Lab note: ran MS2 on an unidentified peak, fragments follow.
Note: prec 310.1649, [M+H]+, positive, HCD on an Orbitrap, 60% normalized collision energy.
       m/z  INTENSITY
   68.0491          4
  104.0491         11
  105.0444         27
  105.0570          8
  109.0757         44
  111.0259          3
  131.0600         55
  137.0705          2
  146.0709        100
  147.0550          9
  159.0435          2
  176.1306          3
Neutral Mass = 309.1590
Fragments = 146.0709 C8H8N3+; 109.0757 C6H9N2+; 105.0444 C6H5N2+
Formula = C17H19N5O
Smiles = Cc1nn(C)cc1Cc1nc(C2(c3ccncc3)CCC2)no1
